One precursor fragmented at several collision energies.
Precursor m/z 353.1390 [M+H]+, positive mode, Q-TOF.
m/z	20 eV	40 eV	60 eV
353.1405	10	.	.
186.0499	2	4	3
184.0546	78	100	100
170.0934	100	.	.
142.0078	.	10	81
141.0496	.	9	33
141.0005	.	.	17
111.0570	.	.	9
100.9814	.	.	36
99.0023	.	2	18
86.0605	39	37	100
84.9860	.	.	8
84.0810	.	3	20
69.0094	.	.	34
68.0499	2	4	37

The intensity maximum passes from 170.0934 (C7H12N3O2+) at low energy to 184.0546 (C7H10N3OS+) at high energy.
FRAGMENTS: 184.0546 C7H10N3OS+, 170.0934 C7H12N3O2+, 142.0078 C4H4N3OS+, 141.0496 C6H9N2S+, 99.0023 C3H3N2S+, 86.0605 C4H8NO+, 69.0094 C2HN2O+, 68.0499 C4H6N+
FORMULA: C14H20N6O3S
SMILES: Cc1noc(C2CC(O)CN2C(=O)Nc2nnc(CC(C)C)s2)n1
